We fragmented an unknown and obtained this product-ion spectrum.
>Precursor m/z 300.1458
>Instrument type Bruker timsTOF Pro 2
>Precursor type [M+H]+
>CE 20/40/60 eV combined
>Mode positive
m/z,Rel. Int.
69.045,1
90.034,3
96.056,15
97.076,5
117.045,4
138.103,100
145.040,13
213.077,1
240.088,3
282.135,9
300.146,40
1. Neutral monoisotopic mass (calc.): 299.1382
2. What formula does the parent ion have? C15H18N5O2+
3. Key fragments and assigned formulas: 145.040 C8H5N2O+, 138.103 C7H12N3+, 96.056 C4H6N3+
4. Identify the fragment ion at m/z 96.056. C4H6N3+
5. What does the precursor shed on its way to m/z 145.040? C7H13N3O
6. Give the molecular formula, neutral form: C15H17N5O2
7. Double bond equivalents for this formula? 10
8. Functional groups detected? ester, benzene ring, pyrazole
9. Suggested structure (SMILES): n1nc(C)n(CCC)c1COC(=O)c1cccc2cn[nH]c12
